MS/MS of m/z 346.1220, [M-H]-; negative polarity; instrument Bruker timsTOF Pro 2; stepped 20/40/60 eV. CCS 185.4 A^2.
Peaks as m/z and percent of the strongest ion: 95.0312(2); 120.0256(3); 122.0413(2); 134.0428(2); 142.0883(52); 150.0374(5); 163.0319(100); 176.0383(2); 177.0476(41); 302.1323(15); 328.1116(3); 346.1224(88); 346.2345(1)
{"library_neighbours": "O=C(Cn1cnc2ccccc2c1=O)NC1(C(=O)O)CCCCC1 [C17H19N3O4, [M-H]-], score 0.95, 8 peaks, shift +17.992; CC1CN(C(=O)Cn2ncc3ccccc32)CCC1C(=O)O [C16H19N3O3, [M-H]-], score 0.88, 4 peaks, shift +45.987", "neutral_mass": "347.1281", "formula": "C17H18FN3O4", "precursor_ion": "C17H17FN3O4-", "fragments": "328.1116 C17H15FN3O3-; 302.1323 C16H17FN3O2-; 177.0476 C9H6FN2O-; 163.0319 C8H4FN2O-; 142.0883 C7H12NO2-", "rdbe": "10", "smiles": "O=C(Cn1cnc2ccc(F)cc2c1=O)NC1(C(=O)O)CCCCC1"}
